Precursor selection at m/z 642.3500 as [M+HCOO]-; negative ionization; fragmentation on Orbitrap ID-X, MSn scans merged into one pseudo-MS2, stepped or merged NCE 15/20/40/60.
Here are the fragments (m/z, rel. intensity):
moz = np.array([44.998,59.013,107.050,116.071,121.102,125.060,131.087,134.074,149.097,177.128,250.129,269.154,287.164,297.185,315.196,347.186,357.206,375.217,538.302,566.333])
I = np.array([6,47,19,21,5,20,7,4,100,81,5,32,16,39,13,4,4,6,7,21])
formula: C31H51NO10
smiles: C(C)C1OC(=O)CC(O)C(C)C(OC2OC(C)C(O)C(N(C)C)C2O)C(CC=O)CC(C)C(=O)C=CC(C)=CC1CO
name: Mycaminosyltylonolide
